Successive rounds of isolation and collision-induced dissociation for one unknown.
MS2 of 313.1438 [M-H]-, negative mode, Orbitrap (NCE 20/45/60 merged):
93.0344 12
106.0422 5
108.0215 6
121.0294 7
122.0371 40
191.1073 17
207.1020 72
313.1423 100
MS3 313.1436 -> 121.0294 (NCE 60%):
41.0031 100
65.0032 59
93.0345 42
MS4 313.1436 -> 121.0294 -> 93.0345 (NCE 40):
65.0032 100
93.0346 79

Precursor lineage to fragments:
C19H21O4- -(C12H16O2)-> C7H5O2- -(CO)-> C6H5O-
Formula: C19H22O4
Smiles: O=C(CCCCc1ccc(O)cc1)CCc1ccc(O)c(O)c1
Name: 1-(3,4-dihydroxyphenyl)-7-(4-hydroxyphenyl)heptan-3-one
